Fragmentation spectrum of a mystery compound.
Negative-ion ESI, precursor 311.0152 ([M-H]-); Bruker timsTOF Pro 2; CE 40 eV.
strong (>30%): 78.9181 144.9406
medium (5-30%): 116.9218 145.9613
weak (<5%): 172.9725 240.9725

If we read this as [M-H]-, the neutral should be 311.0152 + 1.0073 = 312.0225 Da.
Allowing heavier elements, C11H13BrN4O2 fits at +0.9 ppm (RDBE 7).
Which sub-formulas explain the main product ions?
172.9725 C5H6BrN2-, loss of C6H6N2O2
144.9406 C3H2BrN2-, loss of C8H10N2O2
78.9181 Br-, loss of C11H12N4O2; bromide
Putative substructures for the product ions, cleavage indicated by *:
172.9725 *c1c(Br)cnn1CC
144.9406 *c1c(Br)cnn1*
Annotation: CCc1cnc(NC(=O)c2c(Br)cnn2CC)o1, C11H13BrN4O2
